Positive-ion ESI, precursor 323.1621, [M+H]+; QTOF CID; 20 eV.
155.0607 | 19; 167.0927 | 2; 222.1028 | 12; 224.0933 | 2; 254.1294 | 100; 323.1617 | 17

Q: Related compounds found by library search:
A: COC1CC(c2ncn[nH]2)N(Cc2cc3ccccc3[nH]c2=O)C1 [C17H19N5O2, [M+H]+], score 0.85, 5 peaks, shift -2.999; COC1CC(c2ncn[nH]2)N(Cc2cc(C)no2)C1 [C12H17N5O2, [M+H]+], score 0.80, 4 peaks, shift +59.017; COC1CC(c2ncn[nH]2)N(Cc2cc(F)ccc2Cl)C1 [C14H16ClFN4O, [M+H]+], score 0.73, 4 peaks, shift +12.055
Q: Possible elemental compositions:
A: C17H18N6O (+1.9 ppm), C17H26N2S2 (+3.4 ppm), C11H23ClN6O3 (+8.7 ppm); 39 CHNOPSFCl formulas within 10 ppm
Q: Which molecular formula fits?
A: C17H18N6O
Q: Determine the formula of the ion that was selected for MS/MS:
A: C17H19N6O+
Q: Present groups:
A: methoxy; tertiary amine; nitrile; pyridine; pyrrolidine
Q: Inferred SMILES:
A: COC1CC(c2ncn[nH]2)N(Cc2cn3ccccc3c2C#N)C1
